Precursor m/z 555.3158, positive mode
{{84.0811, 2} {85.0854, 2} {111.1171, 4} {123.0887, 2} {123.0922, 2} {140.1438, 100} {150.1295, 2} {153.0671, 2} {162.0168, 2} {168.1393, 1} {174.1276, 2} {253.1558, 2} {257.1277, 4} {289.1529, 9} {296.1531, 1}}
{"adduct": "[2M+Na]+", "formula": "C14H22N2O3", "smiles": "COC(=O)c1cnoc1CN1CCCC1C(C)(C)C", "instrument": "Bruker timsTOF Pro 2", "collision_energy": "60 eV", "ccs": "291.3"}
